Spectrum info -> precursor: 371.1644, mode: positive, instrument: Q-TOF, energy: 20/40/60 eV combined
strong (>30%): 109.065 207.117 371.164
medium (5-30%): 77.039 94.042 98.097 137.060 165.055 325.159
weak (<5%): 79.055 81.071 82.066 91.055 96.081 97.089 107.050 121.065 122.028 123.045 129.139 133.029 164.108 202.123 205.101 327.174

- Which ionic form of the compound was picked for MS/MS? [M+H]+
- Which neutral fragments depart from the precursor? CH2O2 (formic acid (or H2O + CO)) to 325.159
- Any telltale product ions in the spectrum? 77.039 = phenyl
- What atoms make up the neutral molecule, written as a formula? C17H26N2O5S
- Ring/double-bond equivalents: 6
- Please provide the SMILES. COc1cccc(C(C(=O)O)N2CCCC(CN(C)S(C)(=O)=O)C2)c1
